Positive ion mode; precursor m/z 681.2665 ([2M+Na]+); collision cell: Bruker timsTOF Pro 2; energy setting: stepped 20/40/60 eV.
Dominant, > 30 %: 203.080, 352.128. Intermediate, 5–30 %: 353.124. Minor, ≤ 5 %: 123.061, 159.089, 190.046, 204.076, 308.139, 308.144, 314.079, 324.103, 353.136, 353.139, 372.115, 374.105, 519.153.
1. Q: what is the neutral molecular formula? C17H19N3O4
2. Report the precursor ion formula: C34H38N6NaO8+
3. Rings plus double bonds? 10
4. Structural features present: carboxylic acid, amide, furan, pyrazole
5. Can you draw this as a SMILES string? O=C(O)C1c2ccoc2CCN1C(=O)Cc1n[nH]c2c1CCCC2
